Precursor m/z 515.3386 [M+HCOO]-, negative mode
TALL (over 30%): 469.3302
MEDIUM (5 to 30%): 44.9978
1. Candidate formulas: C23H46N6O2S (+0.2 ppm), C30H46O4 (+1.7 ppm), C18H47ClN10S (+2.0 ppm); 23 CHNOPSFCl formulas within 5 ppm
2. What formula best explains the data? C30H46O4
3. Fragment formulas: 469.3302 C30H45O4-; 44.9978 CHO2-
4. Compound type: Prenol lipids / Triterpenoids
5. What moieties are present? carboxylic acid, ketone, alcohol, steroid-type tetracycle
6. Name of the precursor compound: Lup-20(29)-en-28-oic acid, 6-hydroxy-3-oxo-, (5xi,9xi,18xi)-
7. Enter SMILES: C=C(C)C1CCC2(C(=O)O)CCC3(C)C(CCC4C5(C)CCC(=O)C(C)(C)C5C(O)CC43C)C12
8. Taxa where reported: Viburnum chingii, Viburnum awabuki
9. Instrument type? Orbitrap ID-X
10. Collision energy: NCE 15/20/60 merged
